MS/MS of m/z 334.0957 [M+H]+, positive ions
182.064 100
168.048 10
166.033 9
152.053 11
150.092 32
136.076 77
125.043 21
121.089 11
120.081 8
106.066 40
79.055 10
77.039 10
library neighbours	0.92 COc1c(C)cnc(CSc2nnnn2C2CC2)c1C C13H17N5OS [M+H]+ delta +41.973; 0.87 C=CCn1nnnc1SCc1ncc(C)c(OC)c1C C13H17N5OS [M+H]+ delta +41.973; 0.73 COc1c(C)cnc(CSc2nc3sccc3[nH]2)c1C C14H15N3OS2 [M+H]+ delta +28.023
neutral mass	333.0871
formula	C12H14F3N5OS
precursor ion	C12H15F3N5OS+
smiles	c1(C)c(CSc2nnnn2CC(F)(F)F)ncc(C)c1OC
instrument	Bruker timsTOF Pro 2
collision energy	40 eV
ccs	170.4
